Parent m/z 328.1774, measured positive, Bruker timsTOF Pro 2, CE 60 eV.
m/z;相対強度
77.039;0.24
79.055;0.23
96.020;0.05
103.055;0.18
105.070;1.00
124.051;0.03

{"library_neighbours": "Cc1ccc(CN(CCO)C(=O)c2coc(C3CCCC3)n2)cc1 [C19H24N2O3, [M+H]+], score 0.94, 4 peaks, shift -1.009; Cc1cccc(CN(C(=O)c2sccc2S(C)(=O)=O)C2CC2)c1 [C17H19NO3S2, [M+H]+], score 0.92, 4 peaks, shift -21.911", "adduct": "[M+H]+", "candidate_formulas": "C14H22FN5O3 (-1.7 ppm), C17H21N5O2 (+1.8 ppm), C10H26FN7S2 (+8.0 ppm), C15H31Cl2NO2 (-9.4 ppm), C14H22F5N3 (-10.0 ppm); 30 CHNOPSFCl formulas within 10 ppm", "formula": "C17H21N5O2", "diagnostic_ions": "77.039 = phenyl", "smiles": "CCn1ncc(C(=O)NC2CCN(Cc3ccc(C)cc3)C2=O)n1"}
